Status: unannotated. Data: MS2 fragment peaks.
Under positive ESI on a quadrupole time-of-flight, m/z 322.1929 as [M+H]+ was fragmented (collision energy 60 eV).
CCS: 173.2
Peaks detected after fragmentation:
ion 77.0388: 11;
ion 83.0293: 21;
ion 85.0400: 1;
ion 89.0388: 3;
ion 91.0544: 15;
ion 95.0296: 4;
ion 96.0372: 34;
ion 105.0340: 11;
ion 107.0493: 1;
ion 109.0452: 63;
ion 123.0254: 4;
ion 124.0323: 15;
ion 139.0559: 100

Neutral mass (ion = [M+H]+): 322.1929 - 1.0073 = 321.1856 Da.
Formula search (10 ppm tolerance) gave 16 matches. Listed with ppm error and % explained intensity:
C10H24FN9S -1.0 ppm, 99%
C17H24FN3O2 +1.1 ppm, 100%
C10H21F2N9O +5.9 ppm, 94%
C13H20FN9 +9.5 ppm, 99%
Assigning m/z 123.0254 as C7H4FO+ works for C17H24FN3O2; the same peak has no subformula in C13H20FN9.
C17H24FN3O2 is favoured by the fragmentation data (+1.1 ppm; RDBE 7).
Given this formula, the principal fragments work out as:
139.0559 C8H8FO+, loss of C9H17N3O
109.0452 C7H6F+, loss of C10H19N3O2; fluorobenzyl
96.0372 C6H5F+, loss of C11H20N3O2
91.0544 C7H7+, loss of C10H18FN3O2; benzyl/tropylium
83.0293 C5H4F+, loss of C12H21N3O2
Suggested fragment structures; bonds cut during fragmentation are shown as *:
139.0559 *Cc1cccc(OC)c1F
109.0452 *Cc1cccc(*)c1F
96.0372 *c1cccc(*)c1F
The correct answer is (3aR,7aS)-5-[(2-fluoro-3-methoxyphenyl)methyl]-1-(propan-2-yl)-octahydro-1H-imidazo[4,5-c]pyridin-2-one, C17H24FN3O2, SMILES COc1cccc(CN2CCC3C(C2)NC(=O)N3C(C)C)c1F.
